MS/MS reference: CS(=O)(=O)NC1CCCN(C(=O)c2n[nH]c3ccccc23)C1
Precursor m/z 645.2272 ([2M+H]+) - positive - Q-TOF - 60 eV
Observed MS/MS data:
84.081 18
127.088 4
145.041 100
174.069 5
179.086 87
228.113 14
